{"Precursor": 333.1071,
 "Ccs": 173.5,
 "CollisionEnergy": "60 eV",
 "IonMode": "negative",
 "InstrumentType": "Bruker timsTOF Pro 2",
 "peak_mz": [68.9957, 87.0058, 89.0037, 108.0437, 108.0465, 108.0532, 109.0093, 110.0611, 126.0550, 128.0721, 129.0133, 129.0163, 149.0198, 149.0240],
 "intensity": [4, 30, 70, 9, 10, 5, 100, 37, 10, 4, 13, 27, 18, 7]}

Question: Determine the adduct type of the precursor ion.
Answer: [M-H]-
Question: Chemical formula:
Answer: C14H17F3N2O4
Question: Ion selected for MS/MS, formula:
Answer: C14H16F3N2O4-
Question: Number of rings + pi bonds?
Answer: 6
Question: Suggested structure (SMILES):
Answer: Cc1cc(C(=O)NCC2(C(N)=O)CCOCC2)c(C(F)(F)F)o1
